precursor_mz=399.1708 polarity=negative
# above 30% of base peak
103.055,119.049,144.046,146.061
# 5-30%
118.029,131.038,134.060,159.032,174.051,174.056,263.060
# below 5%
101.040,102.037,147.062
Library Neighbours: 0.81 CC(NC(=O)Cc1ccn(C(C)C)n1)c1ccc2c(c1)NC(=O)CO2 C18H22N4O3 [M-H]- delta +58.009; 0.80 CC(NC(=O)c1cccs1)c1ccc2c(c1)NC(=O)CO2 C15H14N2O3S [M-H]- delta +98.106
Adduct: [M-H]-
Neutral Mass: 400.1787
Formula: C25H24N2O3
Precursor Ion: C25H23N2O3-
Fragments: 146.061 C9H8NO-, 144.046 C9H6NO-, 103.055 C8H7-
Smiles: c1(COc2cccc(C(C)NC(=O)C3CNC(=O)c4ccccc43)c2)ccccc1
Instrument: Bruker timsTOF Pro 2
Collision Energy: 60 eV
Ccs: 197.9
